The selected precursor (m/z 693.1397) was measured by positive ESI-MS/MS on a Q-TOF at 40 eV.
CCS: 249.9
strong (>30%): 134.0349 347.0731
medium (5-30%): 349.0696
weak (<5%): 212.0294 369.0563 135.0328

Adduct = [2M+H]+
Formula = C16H15ClN4OS
Fragments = 347.0731 C16H16ClN4OS+, 134.0349 C6H4N3O+
Name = 4-(7-chloro-3-methyl-2,3,4,5-tetrahydro-1,5-benzothiazepine-5-carbonyl)-1-methyl-1H-pyrazole-5-carbonitrile
Smiles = CC1CSc2ccc(Cl)cc2N(C(=O)c2cnn(C)c2C#N)C1
